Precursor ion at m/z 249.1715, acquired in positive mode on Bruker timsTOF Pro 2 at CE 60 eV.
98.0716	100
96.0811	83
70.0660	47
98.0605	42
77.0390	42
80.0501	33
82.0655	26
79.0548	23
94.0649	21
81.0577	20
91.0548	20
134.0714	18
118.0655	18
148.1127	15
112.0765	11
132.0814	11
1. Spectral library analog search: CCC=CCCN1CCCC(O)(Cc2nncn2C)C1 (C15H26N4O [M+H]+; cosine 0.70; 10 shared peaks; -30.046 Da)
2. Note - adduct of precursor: [M+H]+
3. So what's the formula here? C13H20N4O
4. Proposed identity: 1-(but-2-yn-1-yl)-3-[(4-methyl-4H-1,2,4-triazol-3-yl)methyl]piperidin-3-ol
5. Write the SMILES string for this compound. CC#CCN1CCCC(O)(Cc2nncn2C)C1
